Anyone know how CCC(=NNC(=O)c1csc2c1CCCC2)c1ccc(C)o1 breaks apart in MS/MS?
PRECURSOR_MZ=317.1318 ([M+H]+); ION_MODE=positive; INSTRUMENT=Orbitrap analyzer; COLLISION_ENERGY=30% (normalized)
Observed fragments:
intense, > 30 %: 165.037; 136.076. moderate, 5–30 %: 317.132; 179.081; 121.065; 108.044; 235.090; 109.065; 180.048; 56.049. faint, ≤ 5 %: 96.044.
